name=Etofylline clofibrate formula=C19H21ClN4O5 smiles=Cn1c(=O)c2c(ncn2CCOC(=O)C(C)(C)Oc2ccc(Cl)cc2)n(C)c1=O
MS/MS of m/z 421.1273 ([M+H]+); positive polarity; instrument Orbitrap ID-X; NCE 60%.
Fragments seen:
55.0177 3 C3H3O+
69.0333 6 C4H5O+
73.0282 14 C3H5O2+
99.0439 74 C5H7O2+
113.0596 8 C6H9O2+
114.0674 100 C6H10O2+
129.0101 10 C6H6ClO+
141.0102 11
169.0418 12 C9H10ClO+
180.0646 4
181.0723 3 C7H9N4O2+
207.0884 4 C9H11N4O2+
